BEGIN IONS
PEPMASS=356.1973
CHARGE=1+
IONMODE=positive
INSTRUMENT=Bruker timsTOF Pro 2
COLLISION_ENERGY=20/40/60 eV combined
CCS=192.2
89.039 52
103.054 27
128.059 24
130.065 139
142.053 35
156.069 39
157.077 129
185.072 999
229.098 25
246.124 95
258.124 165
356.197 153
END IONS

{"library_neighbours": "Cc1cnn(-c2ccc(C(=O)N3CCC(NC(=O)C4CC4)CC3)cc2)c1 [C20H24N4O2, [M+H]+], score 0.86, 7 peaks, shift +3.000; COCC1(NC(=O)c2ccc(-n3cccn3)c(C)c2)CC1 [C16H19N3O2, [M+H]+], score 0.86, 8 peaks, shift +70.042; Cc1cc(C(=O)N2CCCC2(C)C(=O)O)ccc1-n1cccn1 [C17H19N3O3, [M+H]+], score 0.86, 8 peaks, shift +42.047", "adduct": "[M+H]+", "formula": "C20H25N3O3", "fragments": "258.124 C14H16N3O2+, 246.124 C13H16N3O2+, 185.072 C11H9N2O+, 157.077 C10H9N2+, 156.069 C10H8N2+, 142.053 C9H6N2+, 130.065 C9H8N+, 89.039 C7H5+", "groups": "amide; benzene ring; pyrazole", "smiles": "Cc1cc(C(=O)N2CCOC3(CCOCC3)CC2)ccc1-n1cccn1"}
